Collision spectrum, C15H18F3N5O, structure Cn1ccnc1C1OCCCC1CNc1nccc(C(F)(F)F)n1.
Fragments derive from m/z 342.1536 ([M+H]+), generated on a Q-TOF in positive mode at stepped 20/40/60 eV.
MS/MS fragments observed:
**above 30% of base peak** 167.1185 / 342.1546
**5-30%** 176.0434 / 149.1078 / 122.0842 / 121.0764 / 107.0610
**below 5%** 179.1183 / 95.0610 / 156.0371 / 133.0764 / 129.0263 / 120.0692 / 134.0840 / 102.0156 / 96.0684
